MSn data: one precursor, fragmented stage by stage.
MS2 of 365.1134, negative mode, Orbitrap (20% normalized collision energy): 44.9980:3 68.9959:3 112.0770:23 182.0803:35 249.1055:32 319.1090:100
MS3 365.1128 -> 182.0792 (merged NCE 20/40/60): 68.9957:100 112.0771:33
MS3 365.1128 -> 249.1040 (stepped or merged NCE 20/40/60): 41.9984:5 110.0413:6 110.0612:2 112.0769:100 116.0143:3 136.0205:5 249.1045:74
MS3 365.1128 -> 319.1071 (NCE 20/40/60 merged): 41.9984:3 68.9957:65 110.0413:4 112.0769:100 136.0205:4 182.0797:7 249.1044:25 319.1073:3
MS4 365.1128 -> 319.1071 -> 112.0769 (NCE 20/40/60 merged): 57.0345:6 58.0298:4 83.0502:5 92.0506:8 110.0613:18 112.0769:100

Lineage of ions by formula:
C15H17F4N2O4- -(C2H3F3O2)-> C13H14FN2O2-
C15H17F4N2O4- -(CH2O2)-> C14H15F4N2O2- -(C8H5F4NO)-> C6H10NO-
Adduct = [M+HCOO]-
Formula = C14H16F4N2O2
Smiles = c1cc(F)cc(NC(=O)N2CCC(C(O)C(F)(F)F)CC2)c1
